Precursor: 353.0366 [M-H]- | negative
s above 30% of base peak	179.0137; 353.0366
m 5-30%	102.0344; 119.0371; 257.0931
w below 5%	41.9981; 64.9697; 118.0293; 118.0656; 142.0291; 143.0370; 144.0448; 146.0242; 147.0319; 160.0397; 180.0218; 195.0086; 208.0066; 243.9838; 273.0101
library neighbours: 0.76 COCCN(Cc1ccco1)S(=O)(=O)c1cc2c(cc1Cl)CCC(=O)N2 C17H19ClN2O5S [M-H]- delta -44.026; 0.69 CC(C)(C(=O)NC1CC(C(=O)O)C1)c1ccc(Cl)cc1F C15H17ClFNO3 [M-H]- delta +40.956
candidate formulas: C13H17ClF2N2OS2 (0.0 ppm), C15H15ClN2O4S (-0.6 ppm), C16H7F5N2O2 (+3.1 ppm), C9H15F4N2O4PS (+3.5 ppm), C17H16Cl2O4 (+3.7 ppm); 76 CHNOPSFCl formulas within 5 ppm
formula: C15H15ClN2O4S
smiles: Clc1cc2c(cc1S(=O)(=O)N(C)Cc1ccco1)NC(=O)CC2
name: 6-chloro-N-[(furan-2-yl)methyl]-N-methyl-2-oxo-1,2,3,4-tetrahydroquinoline-7-sulfonamide
instrument: Orbitrap ID-X
collision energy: merged NCE 20/45/60
